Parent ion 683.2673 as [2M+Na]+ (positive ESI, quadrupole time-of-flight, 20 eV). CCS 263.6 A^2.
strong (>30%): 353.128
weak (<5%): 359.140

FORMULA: C18H19FN2O3
RDBE: 10
